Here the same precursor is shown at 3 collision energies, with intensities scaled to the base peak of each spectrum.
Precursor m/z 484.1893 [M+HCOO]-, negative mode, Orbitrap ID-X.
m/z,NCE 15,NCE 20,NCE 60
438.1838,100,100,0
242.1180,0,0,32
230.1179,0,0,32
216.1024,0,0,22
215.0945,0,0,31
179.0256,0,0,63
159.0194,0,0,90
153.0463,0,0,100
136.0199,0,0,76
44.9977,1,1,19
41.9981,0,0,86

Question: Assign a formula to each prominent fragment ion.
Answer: 438.1838 C24H25FN3O4-, 242.1180 C15H16NO2-, 230.1179 C14H16NO2-, 216.1024 C13H14NO2-, 159.0194 C8H3N2O2-, 136.0199 C7H3FNO-, 41.9981 CNO-
Question: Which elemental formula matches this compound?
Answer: C24H26FN3O4
Question: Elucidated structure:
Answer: C1(C)c2cc3c(cc2C2(CCCC2)CN1C(=O)Nc1ccc(F)c(C(N)=O)c1)OCCO3
